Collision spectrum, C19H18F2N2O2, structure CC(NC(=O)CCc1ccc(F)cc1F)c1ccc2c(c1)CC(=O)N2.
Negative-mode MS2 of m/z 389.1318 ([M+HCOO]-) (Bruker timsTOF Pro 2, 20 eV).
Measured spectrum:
343.127(100.0%)
158.061(35.8%)
164.051(5.4%)
CCS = 264.1
